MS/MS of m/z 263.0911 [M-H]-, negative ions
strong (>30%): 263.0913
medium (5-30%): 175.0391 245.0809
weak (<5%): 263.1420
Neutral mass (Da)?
264.0998
What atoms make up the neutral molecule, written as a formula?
C14H16O5
Assign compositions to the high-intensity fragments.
245.0809 C14H13O4-; 175.0391 C10H7O3-
Pathway/superclass/class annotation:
Shikimates and Phenylpropanoids > Coumarins > Simple coumarins
Which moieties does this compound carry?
phenol, alcohol, benzene ring
Structure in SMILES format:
CC(C)(O)C(O)Cc1cc2ccc(=O)oc2cc1O
Proper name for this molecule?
(+)-Peusedanol
Instrument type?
Orbitrap ID-X
Energy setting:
NCE 20
